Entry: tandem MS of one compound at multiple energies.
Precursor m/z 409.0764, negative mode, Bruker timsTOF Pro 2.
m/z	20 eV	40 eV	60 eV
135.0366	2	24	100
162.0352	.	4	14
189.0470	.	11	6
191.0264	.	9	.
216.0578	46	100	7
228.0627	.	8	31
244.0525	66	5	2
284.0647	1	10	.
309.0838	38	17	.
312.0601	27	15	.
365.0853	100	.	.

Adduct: [M-H]-
Fragments: 365.0853 C19H11F2N4O2-; 312.0601 C16H8F2N3O2-; 284.0647 C15H8F2N3O-; 244.0525 C12H7FN3O2-; 216.0578 C11H7FN3O-
Formula: C20H12F2N4O4
Smiles: O=C1CCC2(C(=O)O)N1c1ccc(F)cc1-c1nc(=O)c(-c3ccc(F)cc3)nn12
